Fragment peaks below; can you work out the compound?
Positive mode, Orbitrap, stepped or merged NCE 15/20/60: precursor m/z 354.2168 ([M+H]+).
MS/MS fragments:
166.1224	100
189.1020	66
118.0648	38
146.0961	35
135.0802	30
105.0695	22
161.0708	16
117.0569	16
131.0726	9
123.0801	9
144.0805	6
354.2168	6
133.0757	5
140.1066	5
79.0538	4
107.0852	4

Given [M+H]+, one obtains M = 354.2168 - 1.0073 = 353.2095 Da.
We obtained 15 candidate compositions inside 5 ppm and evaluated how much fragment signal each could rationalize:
C14H24FN9O +2.1 ppm, 100%
C21H27N3O2 -2.3 ppm, 100%
C12H29FN7O2P -2.6 ppm, 63%
Equal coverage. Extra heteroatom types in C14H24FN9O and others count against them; C21H27N3O2 stands (-2.3 ppm, RDBE 10).
Main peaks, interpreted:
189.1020 C11H13N2O+, loss of C10H15NO
166.1224 C10H16NO+, loss of C11H12N2O
161.0708 C9H9N2O+, loss of C12H19NO
146.0961 C10H12N+, loss of C11H16N2O2
135.0802 C9H11O+, loss of C12H17N3O
131.0726 C9H9N+, loss of C12H19N2O2
118.0648 C8H8N+, loss of C13H20N2O2
117.0569 C8H7N+, loss of C13H21N2O2
105.0695 C8H9+, loss of C13H19N3O2
Explained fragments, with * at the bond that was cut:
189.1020 *C(=O)NCC1(c2ccccn2)CCC1
166.1224 *N(C)Cc1cc(C)ccc1OC
146.0961 *CC1(c2ccccn2)CCC1
135.0802 *Cc1cc(C)ccc1OC
The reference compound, COc1ccc(C)cc1CN(C)C(=O)NCC1(c2ccccn2)CCC1, has the formula C21H27N3O2.
